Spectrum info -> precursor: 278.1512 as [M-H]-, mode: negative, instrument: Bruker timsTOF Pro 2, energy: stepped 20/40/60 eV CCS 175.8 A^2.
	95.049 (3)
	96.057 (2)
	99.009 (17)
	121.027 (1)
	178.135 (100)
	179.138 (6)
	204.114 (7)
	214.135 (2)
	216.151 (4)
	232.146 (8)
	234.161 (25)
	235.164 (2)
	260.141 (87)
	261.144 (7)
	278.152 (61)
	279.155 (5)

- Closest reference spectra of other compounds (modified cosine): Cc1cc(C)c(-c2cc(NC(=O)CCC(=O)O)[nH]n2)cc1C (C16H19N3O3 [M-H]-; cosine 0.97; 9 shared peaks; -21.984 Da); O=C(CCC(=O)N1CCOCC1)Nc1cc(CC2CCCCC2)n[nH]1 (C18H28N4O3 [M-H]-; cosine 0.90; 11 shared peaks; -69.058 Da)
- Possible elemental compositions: C14H21N3O3 (+0.7 ppm), C11H22FN3O4 (-3.4 ppm), C8H22N7O2P (+4.4 ppm), C12H26NO4P (-5.3 ppm); 11 CHNOPSFCl formulas within 10 ppm
- Molecular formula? C14H21N3O3
- Main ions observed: 260.141 C14H18N3O2-, 234.161 C13H20N3O-, 178.135 C10H16N3-
- functional_groups: carboxylic acid, amide, pyrazole
- Best-matching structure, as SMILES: O=C(O)CCC(=O)Nc1cc(CC2CCCCC2)n[nH]1
